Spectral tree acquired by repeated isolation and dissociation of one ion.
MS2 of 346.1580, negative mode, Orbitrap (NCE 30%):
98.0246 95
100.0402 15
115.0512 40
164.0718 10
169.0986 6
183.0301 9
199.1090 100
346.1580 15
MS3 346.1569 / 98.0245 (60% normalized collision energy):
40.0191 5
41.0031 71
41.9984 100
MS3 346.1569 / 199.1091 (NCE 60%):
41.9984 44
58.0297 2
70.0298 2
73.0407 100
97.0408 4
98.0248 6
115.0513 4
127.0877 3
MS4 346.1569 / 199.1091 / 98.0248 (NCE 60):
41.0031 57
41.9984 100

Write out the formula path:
C18H21FN3O3-, minus C14H17FN2O gives C4H4NO2-
C18H21FN3O3-, minus C9H6FN gives C9H15N2O3-, minus C5H11NO gives C4H4NO2-
Question: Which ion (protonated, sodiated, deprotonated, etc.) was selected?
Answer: [M-H]-
Question: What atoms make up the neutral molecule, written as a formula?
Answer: C18H22FN3O3
Question: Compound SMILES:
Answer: CC(=O)NC(Cc1c[nH]c2cc(F)ccc12)C(=O)N1CCC(CO)C1
